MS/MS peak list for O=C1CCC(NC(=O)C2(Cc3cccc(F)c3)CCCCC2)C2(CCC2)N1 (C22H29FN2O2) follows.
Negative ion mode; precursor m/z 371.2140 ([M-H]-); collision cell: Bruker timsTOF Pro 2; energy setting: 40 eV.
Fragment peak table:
82.030(16) (C4H4NO-), 109.046(19) (C7H6F-), 137.035(34) (C6H5N2O2-), 217.103(34) (C14H14FO-),
234.131(100) (C14H17FNO-), 328.157(14), 343.183(55) (C20H24FN2O2-), 371.214(95) (C22H28FN2O2-)
Ion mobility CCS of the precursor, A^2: 187.9
